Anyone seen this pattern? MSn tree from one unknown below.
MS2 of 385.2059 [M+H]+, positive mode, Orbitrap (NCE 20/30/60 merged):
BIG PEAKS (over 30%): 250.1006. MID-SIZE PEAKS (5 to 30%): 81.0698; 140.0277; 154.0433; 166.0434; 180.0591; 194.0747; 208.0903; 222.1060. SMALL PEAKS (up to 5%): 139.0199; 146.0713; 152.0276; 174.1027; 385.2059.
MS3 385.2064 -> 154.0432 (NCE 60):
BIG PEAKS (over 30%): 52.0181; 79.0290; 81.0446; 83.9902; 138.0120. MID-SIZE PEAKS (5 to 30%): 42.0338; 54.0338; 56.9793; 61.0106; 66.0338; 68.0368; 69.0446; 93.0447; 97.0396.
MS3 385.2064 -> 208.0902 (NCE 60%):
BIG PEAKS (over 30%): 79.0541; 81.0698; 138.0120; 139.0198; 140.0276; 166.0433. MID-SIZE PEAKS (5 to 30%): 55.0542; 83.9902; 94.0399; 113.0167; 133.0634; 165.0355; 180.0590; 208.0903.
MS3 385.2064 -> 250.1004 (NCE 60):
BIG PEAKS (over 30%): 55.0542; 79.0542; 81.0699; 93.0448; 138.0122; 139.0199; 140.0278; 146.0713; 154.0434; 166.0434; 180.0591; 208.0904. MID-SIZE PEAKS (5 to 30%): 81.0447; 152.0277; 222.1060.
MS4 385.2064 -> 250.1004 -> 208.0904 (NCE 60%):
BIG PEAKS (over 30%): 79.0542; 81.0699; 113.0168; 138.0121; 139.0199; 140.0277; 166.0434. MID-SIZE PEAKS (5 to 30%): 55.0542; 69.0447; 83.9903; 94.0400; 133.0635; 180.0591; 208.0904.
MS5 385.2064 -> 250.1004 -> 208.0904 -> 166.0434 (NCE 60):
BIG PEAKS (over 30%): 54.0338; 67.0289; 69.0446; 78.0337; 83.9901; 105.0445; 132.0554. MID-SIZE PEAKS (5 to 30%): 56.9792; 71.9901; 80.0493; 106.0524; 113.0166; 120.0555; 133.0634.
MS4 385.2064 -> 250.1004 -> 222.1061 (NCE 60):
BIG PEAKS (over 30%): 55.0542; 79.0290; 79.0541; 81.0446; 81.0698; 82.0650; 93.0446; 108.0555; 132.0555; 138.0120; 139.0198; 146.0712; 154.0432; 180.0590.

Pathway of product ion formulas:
C21H29N4OS+ -(C15H21NO)-> C6H8N3S+
C21H29N4OS+ -(C11H15NO)-> C10H14N3S+
C21H29N4OS+ -(C9H13N)-> C12H16N3OS+ -(C2H2O)-> C10H14N3S+ -(C3H6)-> C7H8N3S+
C21H29N4OS+ -(C9H13N)-> C12H16N3OS+ -(CO)-> C11H16N3S+
formula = C21H28N4OS
smiles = CCc1cccc(C)c1NC(=O)CSc1nccnc1N1CCCC(C)C1
